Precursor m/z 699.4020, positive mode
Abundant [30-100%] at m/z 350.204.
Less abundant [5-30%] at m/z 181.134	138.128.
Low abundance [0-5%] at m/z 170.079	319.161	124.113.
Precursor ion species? [2M+H]+
Write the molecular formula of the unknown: C19H25F2N3O
Fragmentation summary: 350.204 C19H26F2N3O+; 181.134 C10H17N2O+; 138.128 C9H16N+
Structural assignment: c1ccc(C2CC2NC(=O)NC2CC3CCCC(C2)N3C)c(F)c1F
Instrument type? Bruker timsTOF Pro 2
Energy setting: 60 eV
CCS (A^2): 267.9
